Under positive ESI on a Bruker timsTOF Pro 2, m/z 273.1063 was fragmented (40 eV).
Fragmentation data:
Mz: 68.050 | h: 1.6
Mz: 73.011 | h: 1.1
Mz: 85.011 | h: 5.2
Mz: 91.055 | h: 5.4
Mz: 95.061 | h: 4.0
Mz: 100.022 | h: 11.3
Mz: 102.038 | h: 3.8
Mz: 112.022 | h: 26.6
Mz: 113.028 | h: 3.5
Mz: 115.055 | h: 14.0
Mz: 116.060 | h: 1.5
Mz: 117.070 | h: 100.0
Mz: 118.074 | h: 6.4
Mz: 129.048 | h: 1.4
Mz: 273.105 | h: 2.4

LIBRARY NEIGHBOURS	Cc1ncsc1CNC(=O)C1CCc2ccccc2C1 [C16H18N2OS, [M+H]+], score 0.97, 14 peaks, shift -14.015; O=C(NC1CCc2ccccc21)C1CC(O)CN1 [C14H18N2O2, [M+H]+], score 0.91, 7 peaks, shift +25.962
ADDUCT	[M+H]+
CANDIDATE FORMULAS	C15H16N2OS (+2.5 ppm), C17H17ClO (+8.2 ppm), C17H14F2O (-8.3 ppm); 30 CHNOPSFCl formulas within 10 ppm
FORMULA	C15H16N2OS
FRAGMENTS	117.070 C9H9+, 115.055 C9H7+, 112.022 C5H6NS+
SMILES	Cc1ncsc1CNC(=O)C1CCc2ccccc21
